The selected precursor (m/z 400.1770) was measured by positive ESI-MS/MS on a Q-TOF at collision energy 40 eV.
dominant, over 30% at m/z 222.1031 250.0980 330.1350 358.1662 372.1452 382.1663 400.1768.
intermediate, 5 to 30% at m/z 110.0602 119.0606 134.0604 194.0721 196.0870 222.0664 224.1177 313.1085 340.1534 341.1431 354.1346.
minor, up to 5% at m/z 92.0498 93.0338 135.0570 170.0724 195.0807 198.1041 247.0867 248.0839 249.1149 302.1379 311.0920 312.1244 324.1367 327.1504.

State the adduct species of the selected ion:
[M+H]+
exact_mass_neutral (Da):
399.1695
Precursor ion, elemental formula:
C23H22N5O2+
Key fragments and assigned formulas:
382.1663 C23H20N5O+, 358.1662 C21H20N5O+, 330.1350 C19H16N5O+, 250.0980 C15H12N3O+, 222.1031 C14H12N3+
Any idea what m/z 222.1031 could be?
C14H12N3+
Losses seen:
H2O (water) to 382.1663; C2H2O (ketene) to 358.1662
Formula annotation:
C23H21N5O2
RDBE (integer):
16
Functional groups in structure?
amide; benzene ring; pyridine; pyrazole
Structural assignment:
CCn1ncc2c(C(=O)Nc3cccc(NC(C)=O)c3)cc(-c3ccccc3)nc21
Best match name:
N-(3-acetamidophenyl)-1-ethyl-6-phenyl-1H-pyrazolo[3,4-b]pyridine-4-carboxamide
